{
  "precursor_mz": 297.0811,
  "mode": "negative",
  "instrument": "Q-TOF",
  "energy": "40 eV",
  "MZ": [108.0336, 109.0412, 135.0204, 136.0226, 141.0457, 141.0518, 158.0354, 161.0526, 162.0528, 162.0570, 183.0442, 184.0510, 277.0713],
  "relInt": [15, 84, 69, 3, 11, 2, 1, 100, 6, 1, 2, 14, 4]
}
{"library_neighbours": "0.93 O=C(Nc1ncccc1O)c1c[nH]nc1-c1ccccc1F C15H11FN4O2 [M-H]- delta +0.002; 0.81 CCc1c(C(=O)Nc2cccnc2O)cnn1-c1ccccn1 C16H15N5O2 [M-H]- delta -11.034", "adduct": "[M-H]-", "candidate_formulas": "C9H13F3N4O4 (-1.7 ppm), C12H12F2N4O3 (+2.1 ppm), C15H11FN4O2 (+5.9 ppm), C20H11FN2 (-7.5 ppm); 43 CHNOPSFCl formulas within 10 ppm", "formula": "C15H11FN4O2", "precursor_ion": "C15H10FN4O2-", "fragments": "161.0526 C9H6FN2-; 135.0204 C6H3N2O2-; 109.0412 C5H5N2O-", "groups": "amide; benzene ring; pyridine; pyrazole; aryl fluoride", "smiles": "O=C(Nc1ccncc1O)c1c[nH]nc1-c1ccccc1F"}
